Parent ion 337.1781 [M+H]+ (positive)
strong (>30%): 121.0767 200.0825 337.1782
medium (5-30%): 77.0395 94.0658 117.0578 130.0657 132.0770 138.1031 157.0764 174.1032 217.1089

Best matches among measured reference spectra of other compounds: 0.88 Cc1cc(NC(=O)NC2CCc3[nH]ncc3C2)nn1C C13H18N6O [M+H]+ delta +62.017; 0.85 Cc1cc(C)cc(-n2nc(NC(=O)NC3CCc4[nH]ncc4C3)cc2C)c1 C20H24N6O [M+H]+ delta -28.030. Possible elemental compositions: C18H20N6O (+2.9 ppm), C17H30ClFOS (+5.4 ppm), C13H20F4N6 (+6.7 ppm); 39 CHNOPSFCl formulas within 10 ppm. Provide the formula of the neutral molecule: C18H20N6O. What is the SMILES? Cc1cn(-c2ccccc2)nc1NC(=O)NC1CCc2[nH]ncc2C1. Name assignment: 3-(4-methyl-1-phenyl-1H-pyrazol-3-yl)-1-(4,5,6,7-tetrahydro-1H-indazol-5-yl)urea. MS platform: Bruker timsTOF Pro 2. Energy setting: stepped 20/40/60 eV. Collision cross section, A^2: 191.2.
